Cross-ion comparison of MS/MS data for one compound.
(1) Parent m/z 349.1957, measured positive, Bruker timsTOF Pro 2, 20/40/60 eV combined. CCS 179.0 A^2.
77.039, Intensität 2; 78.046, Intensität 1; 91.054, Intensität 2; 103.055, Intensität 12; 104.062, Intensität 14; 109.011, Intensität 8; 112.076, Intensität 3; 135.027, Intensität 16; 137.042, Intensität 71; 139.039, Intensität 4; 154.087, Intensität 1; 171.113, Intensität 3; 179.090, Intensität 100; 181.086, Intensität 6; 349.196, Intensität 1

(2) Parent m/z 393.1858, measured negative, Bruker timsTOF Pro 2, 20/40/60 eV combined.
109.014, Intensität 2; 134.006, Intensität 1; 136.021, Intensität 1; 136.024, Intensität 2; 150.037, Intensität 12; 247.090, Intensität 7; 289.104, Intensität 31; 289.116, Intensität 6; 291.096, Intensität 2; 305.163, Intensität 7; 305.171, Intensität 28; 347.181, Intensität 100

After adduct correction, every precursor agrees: 348.1884 from 349.1957 as [M+H]+; 348.1876 from 393.1858 as [M+HCOO]-.
{"formula": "C19H28N2O2S", "fragments": "from the [M+HCOO]- precursor, 347.181 C19H27N2O2S-; 305.171 C17H25N2OS-; 247.090 C13H15N2OS-; 150.037 C8H8NS-", "smiles": "CC(=O)N1CCC(C(=O)NC(C)c2ccc(SC(C)C)cc2)CC1", "name": "1-acetyl-N-{1-[4-(propan-2-ylsulfanyl)phenyl]ethyl}piperidine-4-carboxamide"}
